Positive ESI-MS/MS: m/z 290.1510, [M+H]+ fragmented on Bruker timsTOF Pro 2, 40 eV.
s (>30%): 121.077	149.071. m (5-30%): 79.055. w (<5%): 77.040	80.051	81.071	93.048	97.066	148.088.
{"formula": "C15H19N3O3", "groups": "carboxylic acid; amide; pyrimidine", "smiles": "Cc1nccc(CCC(=O)NC2CC(C(=O)O)C3CC23)n1"}
